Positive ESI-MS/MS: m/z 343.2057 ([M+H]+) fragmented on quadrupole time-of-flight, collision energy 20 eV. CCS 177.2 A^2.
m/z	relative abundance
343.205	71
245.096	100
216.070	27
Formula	C17H30N2O3S
Name	2,2-dioxo-N-[(2,2,3,3-tetramethylcyclopropyl)methyl]-2lambda6-thia-7-azaspiro[4.5]decane-7-carboxamide
Smiles	CC1(C)C(CNC(=O)N2CCCC3(CCS(=O)(=O)C3)C2)C1(C)C
